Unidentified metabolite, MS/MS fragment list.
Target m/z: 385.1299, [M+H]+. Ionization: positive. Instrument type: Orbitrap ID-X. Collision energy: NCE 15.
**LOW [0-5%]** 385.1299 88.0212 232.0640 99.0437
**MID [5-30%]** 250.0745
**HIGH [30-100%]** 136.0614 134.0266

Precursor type [M+H]+; M(neutral) = 385.1299 - 1.0073 = 384.1226 Da.
Mass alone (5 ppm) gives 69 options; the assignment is C14H20N6O5S, error +2.7 ppm, RDBE 8.
Fragment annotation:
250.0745 C9H16NO5S+, loss of C5H5N5
136.0614 C5H6N5+, loss of C9H15NO5S; protonated adenine
134.0266 C4H8NO2S+, loss of C10H13N5O3
The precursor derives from S-adenosylhomocysteine (C14H20N6O5S), SMILES Nc1ncnc2c1ncn2C1OC(CSCCC(N)C(=O)O)C(O)C1O.
Stereochemical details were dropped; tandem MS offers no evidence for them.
